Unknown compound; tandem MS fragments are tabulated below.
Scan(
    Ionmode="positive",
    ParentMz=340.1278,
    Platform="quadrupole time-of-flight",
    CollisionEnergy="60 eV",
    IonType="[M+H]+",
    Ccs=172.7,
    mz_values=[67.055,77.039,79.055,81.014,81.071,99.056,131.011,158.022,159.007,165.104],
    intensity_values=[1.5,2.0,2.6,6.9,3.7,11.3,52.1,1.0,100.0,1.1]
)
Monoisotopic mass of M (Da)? 339.1195. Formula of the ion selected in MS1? C16H17F3N3O2+. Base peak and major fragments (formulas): 159.007 C7H2F3O+, 131.011 C6H2F3+, 99.056 C4H7N2O+, 81.071 C6H9+. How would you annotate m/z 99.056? C4H7N2O+. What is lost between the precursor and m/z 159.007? C9H15N3O. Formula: C16H16F3N3O2. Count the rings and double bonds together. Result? 9. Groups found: amide; benzene ring; aryl fluoride. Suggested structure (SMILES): Cc1nnc(CC2CCC(NC(=O)c3cc(F)c(F)cc3F)C2)o1. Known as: 2,4,5-trifluoro-N-[(1S,3R)-3-[(5-methyl-1,3,4-oxadiazol-2-yl)methyl]cyclopentyl]benzamide.
